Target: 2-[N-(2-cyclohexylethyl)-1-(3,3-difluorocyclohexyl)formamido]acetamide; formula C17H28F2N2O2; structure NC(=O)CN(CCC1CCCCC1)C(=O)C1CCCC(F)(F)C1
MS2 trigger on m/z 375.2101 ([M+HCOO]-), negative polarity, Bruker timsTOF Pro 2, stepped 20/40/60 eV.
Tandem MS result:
**Abundant** 329.2052 [C17H27F2N2O2-]
**Less abundant** 183.1502 [C10H19N2O-] 266.1915 [C16H25FNO-] 309.1987 [C17H26FN2O2-]
CCS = 193.2
